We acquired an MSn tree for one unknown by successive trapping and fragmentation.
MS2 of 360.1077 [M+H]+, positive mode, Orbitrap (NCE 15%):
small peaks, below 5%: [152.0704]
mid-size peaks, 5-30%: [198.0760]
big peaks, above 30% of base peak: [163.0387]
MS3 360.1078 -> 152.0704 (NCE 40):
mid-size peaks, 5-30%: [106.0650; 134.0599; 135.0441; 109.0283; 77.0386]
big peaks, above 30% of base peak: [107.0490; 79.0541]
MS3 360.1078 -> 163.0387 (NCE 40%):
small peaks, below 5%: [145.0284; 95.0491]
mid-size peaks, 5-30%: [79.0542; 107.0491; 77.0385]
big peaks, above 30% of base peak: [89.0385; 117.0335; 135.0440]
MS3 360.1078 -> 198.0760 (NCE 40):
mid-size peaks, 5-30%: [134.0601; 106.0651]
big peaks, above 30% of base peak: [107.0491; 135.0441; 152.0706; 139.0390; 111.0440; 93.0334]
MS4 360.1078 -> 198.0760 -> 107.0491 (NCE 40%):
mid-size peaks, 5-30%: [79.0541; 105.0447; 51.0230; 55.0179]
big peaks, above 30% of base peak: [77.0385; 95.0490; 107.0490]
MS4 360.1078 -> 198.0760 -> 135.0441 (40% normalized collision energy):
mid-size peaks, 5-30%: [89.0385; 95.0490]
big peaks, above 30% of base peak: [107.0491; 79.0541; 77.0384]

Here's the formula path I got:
C18H18NO7+ -(C10H8O5)-> C8H10NO2+
C18H18NO7+ -(C9H11NO4)-> C9H7O3+
C18H18NO7+ -(C9H6O3)-> C9H12NO4+ -(C2H5NO3)-> C7H7O+
C18H18NO7+ -(C9H6O3)-> C9H12NO4+ -(CH5NO2)-> C8H7O2+
- Based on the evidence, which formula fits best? C18H17NO7
- Based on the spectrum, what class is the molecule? Organic acids and derivatives > Carboxylic acids and derivatives > Amino acids, peptides, and analogues
- Identified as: trans-Clovamide
- Predicted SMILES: c1(O)ccc(CC(NC(=O)C=Cc2ccc(O)c(O)c2)C(=O)O)cc1O
- Usual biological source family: Fabaceae
